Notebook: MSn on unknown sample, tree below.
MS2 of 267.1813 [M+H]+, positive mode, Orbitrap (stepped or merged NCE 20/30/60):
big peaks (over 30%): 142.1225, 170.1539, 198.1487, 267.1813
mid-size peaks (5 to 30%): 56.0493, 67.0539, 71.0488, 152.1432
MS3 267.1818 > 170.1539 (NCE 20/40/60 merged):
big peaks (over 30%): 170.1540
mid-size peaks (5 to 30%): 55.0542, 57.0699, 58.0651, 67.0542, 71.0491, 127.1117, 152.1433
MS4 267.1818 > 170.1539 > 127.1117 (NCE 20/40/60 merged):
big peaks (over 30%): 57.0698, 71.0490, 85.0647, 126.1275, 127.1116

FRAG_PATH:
C13H23N4O2+ -(C3H3N3O)-> C10H20NO+ -(C2H5N)-> C8H15O+
Formula: C13H22N4O2
Smiles: CCCC1(CO)CCCN1C(=O)C(C)n1cncn1
